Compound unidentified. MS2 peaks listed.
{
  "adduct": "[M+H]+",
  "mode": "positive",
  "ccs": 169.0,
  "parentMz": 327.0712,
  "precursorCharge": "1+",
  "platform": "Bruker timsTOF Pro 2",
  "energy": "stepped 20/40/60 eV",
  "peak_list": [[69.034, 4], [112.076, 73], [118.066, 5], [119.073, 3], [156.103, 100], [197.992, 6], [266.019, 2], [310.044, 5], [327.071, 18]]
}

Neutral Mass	326.0630
Fragments	310.044 C14H17BrNO2+, 197.992 C8H9BrN+, 156.103 C8H14NO2+, 119.073 C8H9N+, 118.066 C8H8N+, 112.076 C6H10NO+, 69.034 C4H5O+
Formula	C14H19BrN2O2
Groups	amide; aniline nitrogen; benzene ring; aryl bromide
Smiles	CC1OCCC1C(=O)NCCNc1cccc(Br)c1
